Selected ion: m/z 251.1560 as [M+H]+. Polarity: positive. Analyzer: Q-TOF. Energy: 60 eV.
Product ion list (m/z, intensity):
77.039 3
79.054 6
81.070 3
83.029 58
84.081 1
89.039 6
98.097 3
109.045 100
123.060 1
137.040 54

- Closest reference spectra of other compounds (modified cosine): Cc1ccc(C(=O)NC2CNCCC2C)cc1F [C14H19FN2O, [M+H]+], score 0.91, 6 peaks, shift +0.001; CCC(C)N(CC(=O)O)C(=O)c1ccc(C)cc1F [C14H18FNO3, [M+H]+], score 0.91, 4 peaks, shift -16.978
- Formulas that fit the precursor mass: C16H23Cl (-0.4 ppm), C11H20F2N2O2 (-2.2 ppm), C14H19FN2O (+2.3 ppm), C7H16F2N8 (+8.5 ppm), C9H22N4O2S (+9.5 ppm); 9 CHNOPSFCl formulas within 10 ppm
- So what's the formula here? C14H19FN2O
- Which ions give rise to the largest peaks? 137.040 C8H6FO+, 109.045 C7H6F+, 98.097 C6H12N+, 89.039 C7H5+, 79.054 C6H7+
- Characteristic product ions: 109.045 = fluorobenzyl; 77.039 = phenyl
- Annotated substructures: amide, secondary amine, benzene ring, piperidine, aryl fluoride
- Annotated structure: Cc1ccc(C(=O)NCC2CCCCN2)c(F)c1
